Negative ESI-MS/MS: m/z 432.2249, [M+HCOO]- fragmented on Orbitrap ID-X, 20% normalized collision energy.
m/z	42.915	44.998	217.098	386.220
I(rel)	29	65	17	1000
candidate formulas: C18H31F2N5S (-0.3 ppm), C12H33N7O5S (+0.8 ppm), C20H29N5O3 (-0.9 ppm), C19H37Cl2F2N (-1.1 ppm), C15H30ClN9O (+1.3 ppm); 22 CHNOPSFCl formulas within 5 ppm
formula: C20H29N5O3
fragments: 386.220 C20H28N5O3-
neutral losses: CH2O2 (formic acid from the adduct) to 386.220
smiles: C1(=O)NCCN1C1CCN(C(=O)Nc2cccc(C(=O)NC(C)(C)C)c2)CC1
